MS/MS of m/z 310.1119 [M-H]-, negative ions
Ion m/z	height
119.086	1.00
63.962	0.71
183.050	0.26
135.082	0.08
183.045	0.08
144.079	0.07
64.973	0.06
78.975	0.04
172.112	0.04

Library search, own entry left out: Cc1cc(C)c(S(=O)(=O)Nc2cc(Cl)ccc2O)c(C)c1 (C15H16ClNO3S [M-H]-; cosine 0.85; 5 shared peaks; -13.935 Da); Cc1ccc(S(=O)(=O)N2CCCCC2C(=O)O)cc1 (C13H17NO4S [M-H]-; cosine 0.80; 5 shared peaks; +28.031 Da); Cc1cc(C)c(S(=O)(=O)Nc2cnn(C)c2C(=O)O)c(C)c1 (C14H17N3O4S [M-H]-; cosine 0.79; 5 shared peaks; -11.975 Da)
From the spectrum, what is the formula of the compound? C15H21NO4S
Exercise: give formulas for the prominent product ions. 183.050 C9H11O2S-, 119.086 C9H11-, 63.962 O2S-
Calc. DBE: 6
SMILES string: Cc1cc(C)cc(C)c1S(=O)(=O)N(CCC(=O)O)C1CC1
MS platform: Bruker timsTOF Pro 2
Energy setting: 60 eV
Collision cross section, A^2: 172.7
